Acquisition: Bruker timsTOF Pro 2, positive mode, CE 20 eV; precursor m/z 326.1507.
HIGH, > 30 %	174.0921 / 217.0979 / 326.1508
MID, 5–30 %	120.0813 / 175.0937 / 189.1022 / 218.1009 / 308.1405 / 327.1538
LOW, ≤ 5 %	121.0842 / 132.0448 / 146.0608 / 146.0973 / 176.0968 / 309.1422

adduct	[M+H]+
formula	C18H19N3O3
smiles	C1CN(c2ccc(C)cc2)C(=O)C1NC(=O)c1cc(C2CC2)on1
